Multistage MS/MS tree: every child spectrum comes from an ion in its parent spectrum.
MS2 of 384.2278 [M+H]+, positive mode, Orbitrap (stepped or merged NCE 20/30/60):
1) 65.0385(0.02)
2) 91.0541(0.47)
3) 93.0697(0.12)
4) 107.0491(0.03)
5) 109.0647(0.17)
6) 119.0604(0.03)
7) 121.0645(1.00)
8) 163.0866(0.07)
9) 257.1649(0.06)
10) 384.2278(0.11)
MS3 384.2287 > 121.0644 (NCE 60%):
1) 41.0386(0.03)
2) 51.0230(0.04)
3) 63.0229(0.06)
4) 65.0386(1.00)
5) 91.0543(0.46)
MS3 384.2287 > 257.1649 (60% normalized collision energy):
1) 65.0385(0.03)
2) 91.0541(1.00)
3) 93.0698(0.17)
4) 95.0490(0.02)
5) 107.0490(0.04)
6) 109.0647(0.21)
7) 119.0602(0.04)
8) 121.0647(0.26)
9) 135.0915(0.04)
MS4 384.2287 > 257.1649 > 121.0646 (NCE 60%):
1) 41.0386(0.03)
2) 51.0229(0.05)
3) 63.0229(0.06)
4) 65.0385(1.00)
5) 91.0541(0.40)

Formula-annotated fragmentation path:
C22H30N3O3+ -(C14H21N3O2)-> C8H9O+
formula: C22H29N3O3
smiles: COc1ccccc1CN(CC1CCCO1)C(=O)c1c2c(nn1C)CCCC2
